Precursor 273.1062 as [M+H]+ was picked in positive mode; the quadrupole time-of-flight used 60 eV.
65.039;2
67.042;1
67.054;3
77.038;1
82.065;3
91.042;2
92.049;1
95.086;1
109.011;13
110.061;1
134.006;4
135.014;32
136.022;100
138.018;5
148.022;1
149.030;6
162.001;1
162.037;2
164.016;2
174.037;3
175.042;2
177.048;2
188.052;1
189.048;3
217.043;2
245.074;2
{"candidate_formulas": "C12H17FN2O2S (-2.0 ppm), C15H16N2OS (+2.2 ppm), C10H11F3N6 (-3.0 ppm), C20H13F (-4.4 ppm); 30 CHNOPSFCl formulas within 10 ppm", "formula": "C15H16N2OS", "fragments": "136.022 C7H6NS+, 135.014 C7H5NS+, 134.006 C7H4NS+, 67.054 C5H7+", "groups": "amide, pyridine, pyrrolidine, thiophene", "smiles": "c1cc2cc(C(=O)N3CCC4(CCC4)C3)sc2cn1"}
